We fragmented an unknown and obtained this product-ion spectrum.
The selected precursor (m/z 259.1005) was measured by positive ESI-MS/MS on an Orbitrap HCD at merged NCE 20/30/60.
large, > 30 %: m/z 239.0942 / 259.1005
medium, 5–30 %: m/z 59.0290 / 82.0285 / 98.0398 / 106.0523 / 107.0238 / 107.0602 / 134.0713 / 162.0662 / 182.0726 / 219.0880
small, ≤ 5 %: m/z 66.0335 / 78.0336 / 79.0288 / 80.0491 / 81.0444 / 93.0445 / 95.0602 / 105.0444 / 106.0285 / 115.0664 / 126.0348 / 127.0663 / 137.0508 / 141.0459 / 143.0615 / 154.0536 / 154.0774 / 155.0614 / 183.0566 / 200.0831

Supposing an [M+H]+ ion, M works out to 259.1005 - 1.0073 = 258.0932 Da.
My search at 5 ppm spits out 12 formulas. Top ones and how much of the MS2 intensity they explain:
C11H16FN2O2P -0.5 ppm, 64%
C12H16ClFN2O -1.1 ppm, 44%
C10H12F2N4O2 +1.5 ppm, 94%
C5H13ClF2N8 +4.8 ppm, 26%
Assigning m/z 134.0713 as C7H8N3+ works for C10H12F2N4O2; the same peak has no subformula in C11H16FN2O2P.
best_formula=C10H12F2N4O2 ppm_error=+1.5 rdbe=6
Consistent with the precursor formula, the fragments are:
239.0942 C10H12FN4O2+, loss of hydrogen fluoride (FH)
182.0726 C8H9FN3O+, loss of C2H4FNO
134.0713 C7H8N3+, loss of C3H5F2NO2
107.0238 C5H3N2O+, loss of C5H10F2N2O
59.0290 C3H4F+, loss of C7H9FN4O2
Candidate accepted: Cn1c(NCC(C)(F)F)c(C#N)c(=O)n(C)c1=O, C10H12F2N4O2.
